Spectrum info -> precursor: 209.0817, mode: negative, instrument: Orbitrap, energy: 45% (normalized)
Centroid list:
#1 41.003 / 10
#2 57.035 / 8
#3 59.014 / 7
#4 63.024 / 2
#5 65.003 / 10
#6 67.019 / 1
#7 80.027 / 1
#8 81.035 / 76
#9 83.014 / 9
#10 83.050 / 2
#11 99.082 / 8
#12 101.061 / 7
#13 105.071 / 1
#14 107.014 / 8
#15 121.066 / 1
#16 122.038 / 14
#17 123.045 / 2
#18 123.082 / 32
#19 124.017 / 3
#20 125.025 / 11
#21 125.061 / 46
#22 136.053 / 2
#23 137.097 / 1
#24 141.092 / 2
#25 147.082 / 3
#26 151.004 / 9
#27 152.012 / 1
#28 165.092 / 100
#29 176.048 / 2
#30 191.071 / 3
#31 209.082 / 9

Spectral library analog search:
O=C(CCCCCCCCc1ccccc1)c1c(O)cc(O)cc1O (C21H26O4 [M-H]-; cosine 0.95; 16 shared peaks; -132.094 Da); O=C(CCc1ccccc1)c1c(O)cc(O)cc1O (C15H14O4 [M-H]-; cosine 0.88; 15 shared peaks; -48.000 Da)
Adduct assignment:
[M-H]-
Composition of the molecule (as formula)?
C11H14O4
Give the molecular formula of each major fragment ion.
165.092 C10H13O2-, 125.061 C7H9O2-, 125.025 C6H5O3-, 122.038 C7H6O2-, 81.035 C5H5O-
Into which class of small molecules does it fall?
Organooxygen compounds / Carbonyl compounds
Contained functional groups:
ketone; phenol; benzene ring
Identify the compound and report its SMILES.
CC(C)CC(=O)c1c(O)cc(O)cc1O
Compound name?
phlorisovalerophenone
